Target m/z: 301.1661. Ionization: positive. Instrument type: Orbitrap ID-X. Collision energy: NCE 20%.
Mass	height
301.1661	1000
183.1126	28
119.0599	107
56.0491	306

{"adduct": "[M+H]+", "formula": "C16H20N4O2", "smiles": "O=C(NC1CCOCC1)N1CC(n2cnc3ccccc32)C1"}
